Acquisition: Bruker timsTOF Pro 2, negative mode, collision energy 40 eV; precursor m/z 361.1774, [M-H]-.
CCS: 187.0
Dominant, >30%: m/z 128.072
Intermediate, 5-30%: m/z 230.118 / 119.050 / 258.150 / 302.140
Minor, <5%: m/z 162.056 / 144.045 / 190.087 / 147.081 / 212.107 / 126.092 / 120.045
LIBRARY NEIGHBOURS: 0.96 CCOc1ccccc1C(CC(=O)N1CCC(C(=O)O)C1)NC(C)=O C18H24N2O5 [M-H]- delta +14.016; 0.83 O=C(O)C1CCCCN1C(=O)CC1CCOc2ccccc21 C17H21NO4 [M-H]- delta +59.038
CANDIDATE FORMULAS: C14H29F3N2O3S (-1.2 ppm), C19H26N2O5 (+1.4 ppm), C14H27ClN6O3 (+3.8 ppm); 57 CHNOPSFCl formulas within 10 ppm
FORMULA: C19H26N2O5
SMILES: CCOc1ccccc1C(CC(=O)N1CCC(C)(C(=O)O)C1)NC(C)=O
